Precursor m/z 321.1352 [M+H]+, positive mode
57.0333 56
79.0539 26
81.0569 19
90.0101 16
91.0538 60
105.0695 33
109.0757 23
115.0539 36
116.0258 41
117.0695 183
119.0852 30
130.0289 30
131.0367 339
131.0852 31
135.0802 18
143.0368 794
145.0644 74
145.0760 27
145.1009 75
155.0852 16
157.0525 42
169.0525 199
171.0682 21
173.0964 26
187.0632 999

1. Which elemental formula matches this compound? C17H21ClN2O2
2. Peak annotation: 187.0632 C8H12ClN2O+, 169.0525 C8H10ClN2+, 143.0368 C6H8ClN2+, 131.0367 C5H8ClN2+, 117.0695 C9H9+
3. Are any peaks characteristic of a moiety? 91.0538 = benzyl/tropylium
4. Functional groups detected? alcohol, benzene ring, pyrazole, aryl chloride
5. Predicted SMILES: Cc1nn(CC(O)COc2ccc3c(c2)CCC3)c(C)c1Cl
6. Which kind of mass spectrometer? Orbitrap ID-X
7. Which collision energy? 60% (normalized)
